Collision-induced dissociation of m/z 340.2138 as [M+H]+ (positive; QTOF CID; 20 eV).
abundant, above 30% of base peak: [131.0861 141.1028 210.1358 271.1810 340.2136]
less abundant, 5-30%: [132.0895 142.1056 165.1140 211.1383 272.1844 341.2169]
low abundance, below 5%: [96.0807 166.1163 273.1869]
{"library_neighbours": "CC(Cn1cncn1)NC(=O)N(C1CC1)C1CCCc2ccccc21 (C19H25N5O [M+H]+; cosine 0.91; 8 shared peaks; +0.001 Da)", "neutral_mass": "339.2059", "candidate_formulas": "C19H25N5O (+1.8 ppm), C14H31FN3O3P (-6.4 ppm), C16H35ClNO2P (-8.5 ppm), C19H30FNOS (+9.8 ppm); 22 CHNOPSFCl formulas within 10 ppm", "formula": "C19H25N5O", "fragments": "210.1358 C9H16N5O+; 141.1028 C7H13N2O+; 131.0861 C10H11+", "groups": "amide, tertiary amine, benzene ring, pyrrolidine", "smiles": "O=C(CN1CCCC1Cn1cncn1)NC1CCCc2ccccc21", "name": "N-(1,2,3,4-tetrahydronaphthalen-1-yl)-2-{2-[(1H-1,2,4-triazol-1-yl)methyl]pyrrolidin-1-yl}acetamide"}
